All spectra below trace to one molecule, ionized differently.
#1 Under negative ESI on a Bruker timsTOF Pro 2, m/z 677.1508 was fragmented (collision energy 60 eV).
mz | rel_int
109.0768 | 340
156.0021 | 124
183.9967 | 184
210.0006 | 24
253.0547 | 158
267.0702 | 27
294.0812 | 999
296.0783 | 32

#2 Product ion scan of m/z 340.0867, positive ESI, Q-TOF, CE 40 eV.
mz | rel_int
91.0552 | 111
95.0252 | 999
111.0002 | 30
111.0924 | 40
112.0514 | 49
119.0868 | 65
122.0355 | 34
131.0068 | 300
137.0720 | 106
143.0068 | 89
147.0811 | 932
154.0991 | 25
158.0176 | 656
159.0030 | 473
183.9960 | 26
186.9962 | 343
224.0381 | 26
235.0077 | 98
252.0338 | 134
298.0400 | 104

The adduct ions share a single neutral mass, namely 339.0790 from 677.1508 as [2M-H]-, 339.0794 from 340.0867 as [M+H]+.
1. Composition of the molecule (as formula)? C15H15ClFN3O3
2. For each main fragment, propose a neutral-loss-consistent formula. from the [M+H]+ precursor, 252.0338 C11H8ClFN3O+, 186.9962 C8H5ClFO2+, 159.0030 C7H5ClFO+, 158.0176 C7H6ClFN+, 131.0068 C6H5ClF+
3. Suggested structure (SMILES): CCCn1cc(C(=O)NC(C(=O)O)c2ccc(Cl)c(F)c2)cn1
